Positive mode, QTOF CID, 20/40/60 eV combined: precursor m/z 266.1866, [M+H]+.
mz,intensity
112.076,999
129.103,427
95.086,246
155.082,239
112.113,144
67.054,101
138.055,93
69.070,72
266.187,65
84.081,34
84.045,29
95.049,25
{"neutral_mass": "265.1790", "formula": "C14H23N3O2", "precursor_ion": "C14H24N3O2+", "smiles": "NC(=O)C1CCC(NC(=O)NC2CC3CCCC32)C1", "name": "rac-(1R,3S)-3-[({bicyclo[3.2.0]heptan-6-yl}carbamoyl)amino]cyclopentane-1-carboxamide"}
